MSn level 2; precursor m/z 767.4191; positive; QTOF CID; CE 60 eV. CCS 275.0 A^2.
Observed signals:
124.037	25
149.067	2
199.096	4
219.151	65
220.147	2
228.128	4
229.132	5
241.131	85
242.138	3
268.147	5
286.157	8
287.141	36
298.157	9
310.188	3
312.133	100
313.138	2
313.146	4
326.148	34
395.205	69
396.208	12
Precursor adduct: [2M+Na]+
Write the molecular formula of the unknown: C20H28N4O3
Formula, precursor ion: C40H56N8NaO6+
Exercise: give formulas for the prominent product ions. 395.205 C20H28N4NaO3+, 312.133 C17H18N3O3+, 241.131 C13H18N2NaO+
What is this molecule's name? 2-[methyl({[(2,4,6-trimethylphenyl)carbamoyl]methyl})amino]-N-[3-(propan-2-yl)-1,2-oxazol-5-yl]acetamide
Enter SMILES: Cc1cc(C)c(NC(=O)CN(C)CC(=O)Nc2cc(C(C)C)no2)c(C)c1
